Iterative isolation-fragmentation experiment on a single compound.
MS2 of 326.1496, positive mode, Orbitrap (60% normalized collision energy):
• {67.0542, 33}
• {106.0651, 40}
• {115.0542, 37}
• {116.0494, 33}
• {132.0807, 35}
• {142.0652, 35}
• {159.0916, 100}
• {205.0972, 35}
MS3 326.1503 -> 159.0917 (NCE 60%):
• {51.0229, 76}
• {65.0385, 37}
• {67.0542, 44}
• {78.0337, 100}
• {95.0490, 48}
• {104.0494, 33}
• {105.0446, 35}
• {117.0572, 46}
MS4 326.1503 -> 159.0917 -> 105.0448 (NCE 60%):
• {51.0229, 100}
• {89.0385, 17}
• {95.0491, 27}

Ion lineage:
C18H20N3O3+ -(C8H9NO3)-> C10H11N2+ -(C4H6)-> C6H5N2+
{"adduct": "[M+H]+", "formula": "C18H19N3O3", "smiles": "c1cc(C(=O)O)nc(N2CCCC(C(=O)Nc3ccccc3)C2)c1"}
